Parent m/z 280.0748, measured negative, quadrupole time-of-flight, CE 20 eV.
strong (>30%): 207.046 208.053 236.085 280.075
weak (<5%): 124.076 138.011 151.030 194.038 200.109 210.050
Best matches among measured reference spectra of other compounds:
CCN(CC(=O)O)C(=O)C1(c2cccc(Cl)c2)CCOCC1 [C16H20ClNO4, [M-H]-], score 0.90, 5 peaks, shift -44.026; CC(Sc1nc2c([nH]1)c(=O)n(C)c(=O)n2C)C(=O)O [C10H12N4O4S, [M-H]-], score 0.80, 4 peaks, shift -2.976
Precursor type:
[M-H]-
Anyone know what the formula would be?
C14H16ClNO3
Formula, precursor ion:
C14H15ClNO3-
Write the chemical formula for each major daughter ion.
236.085 C13H15ClNO-; 208.053 C11H11ClNO-
Neutral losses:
CO2 (carbon dioxide) to 236.085
Canonical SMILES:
CCN(CC(=O)O)C(=O)C1(c2cccc(Cl)c2)CC1
